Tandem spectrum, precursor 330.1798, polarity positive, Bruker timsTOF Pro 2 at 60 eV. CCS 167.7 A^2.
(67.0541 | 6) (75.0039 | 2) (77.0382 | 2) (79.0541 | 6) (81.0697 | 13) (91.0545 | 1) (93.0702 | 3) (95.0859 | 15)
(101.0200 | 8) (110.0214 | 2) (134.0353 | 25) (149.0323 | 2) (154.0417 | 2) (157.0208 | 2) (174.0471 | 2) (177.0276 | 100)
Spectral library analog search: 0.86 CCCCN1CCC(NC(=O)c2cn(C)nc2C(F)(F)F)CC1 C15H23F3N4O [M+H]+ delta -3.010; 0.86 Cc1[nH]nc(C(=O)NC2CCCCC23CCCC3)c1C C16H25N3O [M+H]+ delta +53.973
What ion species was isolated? [M+H]+
Formula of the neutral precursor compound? C16H22F3N3O
Major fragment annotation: 177.0276 C6H4F3N2O+; 134.0353 C6H4N3O+; 95.0859 C7H11+; 93.0702 C7H9+; 81.0697 C6H9+; 79.0541 C6H7+; 67.0541 C5H7+
Compound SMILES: Cn1ncc(C(=O)N2CC3(C)CC2CC(C)(C)C3)c1C(F)(F)F
